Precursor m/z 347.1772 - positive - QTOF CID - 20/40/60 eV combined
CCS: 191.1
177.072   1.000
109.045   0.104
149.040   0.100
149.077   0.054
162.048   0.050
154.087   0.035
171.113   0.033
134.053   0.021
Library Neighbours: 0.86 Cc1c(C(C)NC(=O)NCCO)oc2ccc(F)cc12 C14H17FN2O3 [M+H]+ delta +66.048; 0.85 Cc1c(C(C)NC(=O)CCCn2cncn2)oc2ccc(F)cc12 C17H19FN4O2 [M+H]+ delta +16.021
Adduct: [M+H]+
Formula: C19H23FN2O3
Fragments: 177.072 C11H10FO+; 171.113 C8H15N2O2+; 162.048 C10H7FO+; 149.077 C10H10F+; 149.040 C9H6FO+; 109.045 C7H6F+
Rdbe: 9
Smiles: CC(NC(=O)CCCNC(=O)C1CC1)c1oc2ccc(F)cc2c1C
